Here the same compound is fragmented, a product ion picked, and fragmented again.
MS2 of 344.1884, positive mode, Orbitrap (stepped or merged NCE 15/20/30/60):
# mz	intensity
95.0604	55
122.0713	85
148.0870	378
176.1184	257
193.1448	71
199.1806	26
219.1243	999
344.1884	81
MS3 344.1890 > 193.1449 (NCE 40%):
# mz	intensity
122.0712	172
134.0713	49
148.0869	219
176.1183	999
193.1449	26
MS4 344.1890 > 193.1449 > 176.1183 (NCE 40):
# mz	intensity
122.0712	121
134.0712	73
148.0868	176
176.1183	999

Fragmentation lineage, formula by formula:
C18H23FN5O+ -(C8H6FNO)-> C10H17N4+ -(H3N)-> C10H14N3+
adduct: [M+H]+
formula: C18H22FN5O
smiles: Cc1ccc(N2CCCC(NC(=O)NCc3cccc(F)c3)C2)nn1
